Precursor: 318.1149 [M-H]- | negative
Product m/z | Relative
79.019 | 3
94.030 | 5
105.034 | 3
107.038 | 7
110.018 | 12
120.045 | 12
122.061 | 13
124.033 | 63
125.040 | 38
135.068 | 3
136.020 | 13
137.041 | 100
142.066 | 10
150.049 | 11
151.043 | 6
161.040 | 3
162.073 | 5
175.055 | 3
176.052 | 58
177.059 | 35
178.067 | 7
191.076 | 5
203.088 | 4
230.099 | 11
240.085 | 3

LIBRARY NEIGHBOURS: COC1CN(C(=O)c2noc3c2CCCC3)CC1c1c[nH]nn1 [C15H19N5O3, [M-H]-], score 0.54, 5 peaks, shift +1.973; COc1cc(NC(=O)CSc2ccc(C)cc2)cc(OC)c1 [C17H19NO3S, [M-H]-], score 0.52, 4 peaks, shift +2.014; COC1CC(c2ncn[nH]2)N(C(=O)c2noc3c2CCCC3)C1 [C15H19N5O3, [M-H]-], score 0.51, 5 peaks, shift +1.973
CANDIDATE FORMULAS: C17H18FNO4 (+0.6 ppm), C7H20Cl2FN9 (+6.0 ppm), C14H22FNO4S (-10.0 ppm); 46 CHNOPSFCl formulas within 10 ppm
FORMULA: C17H18FNO4
FRAGMENTS: 176.052 C10H7FNO-; 137.041 C8H6FO-; 125.040 C7H6FO-; 124.033 C7H5FO-; 122.061 C7H8NO-
SMILES: COc1ccc(C2CCCN2Cc2ccoc2C(=O)O)cc1F
NAME: 3-{[2-(3-fluoro-4-methoxyphenyl)pyrrolidin-1-yl]methyl}furan-2-carboxylic acid
INSTRUMENT: Bruker timsTOF Pro 2
COLLISION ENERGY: 40 eV
CCS: 175.6
